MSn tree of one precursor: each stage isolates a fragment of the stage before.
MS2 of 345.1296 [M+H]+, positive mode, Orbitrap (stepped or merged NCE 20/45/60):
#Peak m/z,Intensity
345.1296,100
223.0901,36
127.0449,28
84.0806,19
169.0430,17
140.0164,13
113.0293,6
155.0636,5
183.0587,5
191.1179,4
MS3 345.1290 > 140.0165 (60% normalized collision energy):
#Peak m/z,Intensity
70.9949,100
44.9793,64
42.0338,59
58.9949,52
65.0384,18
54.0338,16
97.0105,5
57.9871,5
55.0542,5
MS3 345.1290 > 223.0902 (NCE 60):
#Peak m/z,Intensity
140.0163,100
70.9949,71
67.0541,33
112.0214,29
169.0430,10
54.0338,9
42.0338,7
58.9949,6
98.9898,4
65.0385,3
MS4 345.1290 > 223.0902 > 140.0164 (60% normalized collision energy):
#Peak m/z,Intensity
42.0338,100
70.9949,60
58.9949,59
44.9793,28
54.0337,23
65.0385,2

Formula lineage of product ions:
C15H25N2O3S2+ -(C9H19NO2S)-> C6H6NOS+
C15H25N2O3S2+ -(C4H10O2S)-> C11H15N2OS+ -(C5H9N)-> C6H6NOS+
Q: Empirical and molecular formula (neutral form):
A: C15H24N2O3S2
Q: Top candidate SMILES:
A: Cc1nc(C)c(C(=O)N2CCC(S(=O)(=O)CC(C)C)CC2)s1
